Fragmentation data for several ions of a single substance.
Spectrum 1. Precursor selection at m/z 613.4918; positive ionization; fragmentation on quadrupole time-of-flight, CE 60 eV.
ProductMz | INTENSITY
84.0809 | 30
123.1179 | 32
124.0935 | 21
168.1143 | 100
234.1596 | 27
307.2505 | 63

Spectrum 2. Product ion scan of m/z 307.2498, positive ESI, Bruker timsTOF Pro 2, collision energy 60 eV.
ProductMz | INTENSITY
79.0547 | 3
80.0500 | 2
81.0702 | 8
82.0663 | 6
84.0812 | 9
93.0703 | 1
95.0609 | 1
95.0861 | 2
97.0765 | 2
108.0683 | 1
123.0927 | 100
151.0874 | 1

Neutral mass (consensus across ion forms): 306.2423 from 613.4918 as [2M+H]+; 306.2425 from 307.2498 as [M+H]+
Predicted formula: C17H30N4O
Assign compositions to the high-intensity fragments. from the [M+H]+ precursor, 123.0927 C7H11N2+; 84.0812 C5H10N+; 82.0663 C5H8N+; 81.0702 C6H9+
Which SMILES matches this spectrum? Cc1n[nH]c(C)c1C(C)C(=O)NC1CC(C)(C)NC(C)(C)C1
